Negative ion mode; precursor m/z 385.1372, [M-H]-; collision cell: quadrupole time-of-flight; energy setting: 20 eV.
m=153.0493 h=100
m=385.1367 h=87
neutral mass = 386.1446
formula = C16H26N4O3S2
fragments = 153.0493 C7H9N2S-
rdbe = 6
groups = sulfonamide, urea, piperidine, thiazole
smiles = CCCS(=O)(=O)N1CCC(NC(=O)Nc2nc3c(s2)CCCC3)CC1
